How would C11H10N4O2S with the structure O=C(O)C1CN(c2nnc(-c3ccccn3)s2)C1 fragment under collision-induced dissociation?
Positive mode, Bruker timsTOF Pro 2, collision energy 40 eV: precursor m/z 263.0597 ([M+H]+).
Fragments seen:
<peaks>
mass 78.034 y 25
mass 79.042 y 10
mass 104.037 y 24
mass 105.045 y 29
mass 106.053 y 9
mass 122.006 y 7
mass 123.014 y 6
mass 132.055 y 3
mass 133.064 y 7
mass 136.022 y 8
mass 137.018 y 2
mass 162.012 y 53
mass 178.031 y 2
mass 179.039 y 3
mass 191.039 y 100
mass 219.071 y 7
</peaks>
CCS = 156.7
